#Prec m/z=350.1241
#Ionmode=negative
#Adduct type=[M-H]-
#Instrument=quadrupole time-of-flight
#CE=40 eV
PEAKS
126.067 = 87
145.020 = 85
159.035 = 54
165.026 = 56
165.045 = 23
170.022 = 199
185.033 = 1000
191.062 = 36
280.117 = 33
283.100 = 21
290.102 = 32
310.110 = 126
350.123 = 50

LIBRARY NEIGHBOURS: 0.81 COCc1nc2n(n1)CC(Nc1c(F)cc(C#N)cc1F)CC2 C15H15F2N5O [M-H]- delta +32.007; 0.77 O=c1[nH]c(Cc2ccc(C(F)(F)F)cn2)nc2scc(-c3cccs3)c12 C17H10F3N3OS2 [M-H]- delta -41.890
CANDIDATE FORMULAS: C16H16F3N5O (+1.9 ppm), C9H23ClFN5O6 (-2.0 ppm), C12H24F3NO5S (-3.9 ppm); 65 CHNOPSFCl formulas within 10 ppm
FORMULA: C16H16F3N5O
NAME: 3-{[2-(methoxymethyl)-5H,6H,7H,8H-[1,2,4]triazolo[1,5-a]pyridin-6-yl]amino}-4-(trifluoromethyl)benzonitrile
SMILES: COCc1nc2n(n1)CC(Nc1cc(C#N)ccc1C(F)(F)F)CC2
